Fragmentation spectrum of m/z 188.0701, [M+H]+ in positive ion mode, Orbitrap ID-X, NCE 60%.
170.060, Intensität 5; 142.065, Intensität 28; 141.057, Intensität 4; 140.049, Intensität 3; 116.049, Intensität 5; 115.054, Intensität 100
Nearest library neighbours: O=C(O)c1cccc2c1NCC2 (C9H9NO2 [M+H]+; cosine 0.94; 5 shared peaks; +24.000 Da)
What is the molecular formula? C11H9NO2
Groups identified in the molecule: carboxylic acid, benzene ring, pyridine
Proposed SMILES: Cc1ccc2cccc(C(=O)O)c2n1
